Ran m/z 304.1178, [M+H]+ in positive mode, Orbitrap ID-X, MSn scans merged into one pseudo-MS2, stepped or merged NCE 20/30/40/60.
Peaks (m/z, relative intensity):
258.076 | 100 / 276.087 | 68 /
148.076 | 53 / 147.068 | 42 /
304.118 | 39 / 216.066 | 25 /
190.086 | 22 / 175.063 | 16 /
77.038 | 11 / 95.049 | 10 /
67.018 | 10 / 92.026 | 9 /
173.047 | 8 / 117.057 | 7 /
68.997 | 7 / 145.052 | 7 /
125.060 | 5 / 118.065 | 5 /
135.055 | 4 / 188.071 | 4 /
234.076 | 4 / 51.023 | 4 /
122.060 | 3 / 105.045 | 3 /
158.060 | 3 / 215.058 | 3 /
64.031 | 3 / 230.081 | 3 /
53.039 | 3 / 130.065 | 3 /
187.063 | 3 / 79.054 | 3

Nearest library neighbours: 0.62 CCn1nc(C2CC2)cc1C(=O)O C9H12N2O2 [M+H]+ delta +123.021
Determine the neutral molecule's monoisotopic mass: 303.1107
Formula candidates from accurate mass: C14H19F2NO2S (+0.2 ppm), C16H17NO5 (-0.5 ppm), C8H19ClFN5O4 (-1.4 ppm), C17H21NS2 (-3.4 ppm), C9H14FN7O4 (+4.6 ppm); 20 CHNOPSFCl formulas within 5 ppm
Identify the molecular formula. C16H17NO5
Precursor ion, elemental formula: C16H18NO5+
Formula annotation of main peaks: 276.087 C14H14NO5+, 258.076 C14H12NO4+, 216.066 C12H10NO3+, 190.086 C11H12NO2+, 77.038 C6H5+
Determine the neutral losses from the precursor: C2H4 (ethylene) to 276.087, C2H6O (ethanol) to 258.076
Translate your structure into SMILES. CCOC(=O)c1c(O)cc(=O)n(-c2ccc(OC)cc2)c1C
